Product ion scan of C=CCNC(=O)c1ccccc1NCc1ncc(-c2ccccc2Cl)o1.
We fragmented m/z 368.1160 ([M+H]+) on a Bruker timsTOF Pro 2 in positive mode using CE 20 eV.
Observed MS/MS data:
137.0160 10
138.9950 72
171.0557 10 C10H7N2O+
189.1028 10 C11H13N2O+
192.0217 100 C10H7ClNO+
285.0790 13 C16H14ClN2O+
311.0590 74 C17H12ClN2O2+
368.1170 23 C20H19ClN3O2+
Collision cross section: 190.4
